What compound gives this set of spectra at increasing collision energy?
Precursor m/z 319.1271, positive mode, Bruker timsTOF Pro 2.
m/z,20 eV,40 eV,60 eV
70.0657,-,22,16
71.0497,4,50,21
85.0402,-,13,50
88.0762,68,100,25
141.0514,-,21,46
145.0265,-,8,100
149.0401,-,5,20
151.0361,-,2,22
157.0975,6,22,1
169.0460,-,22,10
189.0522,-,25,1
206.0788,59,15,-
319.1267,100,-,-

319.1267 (C14H18F3N2O3+) dominates at low energy and 145.0265 (C7H4F3+) at high energy.
Adduct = [M+H]+
Formula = C14H17F3N2O3
Name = 3-(oxolan-3-yl)-1-{2-[4-(trifluoromethyl)phenoxy]ethyl}urea
Smiles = O=C(NCCOc1ccc(C(F)(F)F)cc1)NC1CCOC1
